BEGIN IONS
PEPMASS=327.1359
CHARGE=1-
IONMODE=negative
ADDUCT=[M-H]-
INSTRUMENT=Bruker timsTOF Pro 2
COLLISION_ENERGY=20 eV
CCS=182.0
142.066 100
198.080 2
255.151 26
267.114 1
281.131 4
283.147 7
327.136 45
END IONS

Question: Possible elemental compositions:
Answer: C18H20N2O4 (+2.6 ppm), C11H17FN8O3 (+7.3 ppm), C15H24N2O4S (-7.6 ppm), C8H22Cl2N10 (+7.9 ppm), C11H25FN4O2S2 (+8.8 ppm); 51 CHNOPSFCl formulas within 10 ppm
Question: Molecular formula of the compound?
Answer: C18H20N2O4
Question: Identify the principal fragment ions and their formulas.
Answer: 283.147 C17H19N2O2-, 281.131 C17H17N2O2-, 255.151 C16H19N2O-, 142.066 C10H8N-
Question: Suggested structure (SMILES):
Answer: Cc1cc(C(=O)N(CC(=O)O)C2CCOCC2)c2ccccc2n1
Question: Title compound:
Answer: 2-[1-(2-methylquinolin-4-yl)-N-(oxan-4-yl)formamido]acetic acid
